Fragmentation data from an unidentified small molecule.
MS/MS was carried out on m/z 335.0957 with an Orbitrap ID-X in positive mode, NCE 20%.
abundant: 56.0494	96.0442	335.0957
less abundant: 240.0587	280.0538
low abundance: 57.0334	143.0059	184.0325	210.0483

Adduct [M+H]+ -> M = 335.0957 - 1.0073 = 334.0884 Da
43 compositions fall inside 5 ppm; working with C17H16ClFN2O2 (0.0 ppm; RDBE 10).
Product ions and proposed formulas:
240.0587 C12H12ClFNO+, loss of C5H5NO
143.0059 C7H5ClF+, loss of C10H12N2O2
96.0442 C5H6NO+, loss of C12H11ClFNO
57.0334 C3H5O+, loss of C14H12ClFN2O
56.0494 C3H6N+, loss of C14H11ClFNO2
Cleaved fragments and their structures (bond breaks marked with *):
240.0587 *C1CN(C(=O)CCc2ccc(F)c(Cl)c2)C1
143.0059 *Cc1ccc(F)c(Cl)c1
96.0442 *Oc1ccncc1
57.0334 *CCC(*)=O
Compound: O=C(CCc1ccc(F)c(Cl)c1)N1CC(Oc2ccncc2)C1; Formula: C17H16ClFN2O2
